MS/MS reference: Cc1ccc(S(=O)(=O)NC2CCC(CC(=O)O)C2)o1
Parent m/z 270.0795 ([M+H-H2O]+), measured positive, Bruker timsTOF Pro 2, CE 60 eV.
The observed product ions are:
mass;Relative
65.0379;0.02
67.0556;0.04
69.0335;0.25
78.0345;0.10
79.0547;0.12
80.0499;0.02
81.0342;0.10
82.0415;0.11
91.0551;0.07
97.0300;1.00
126.0924;0.09
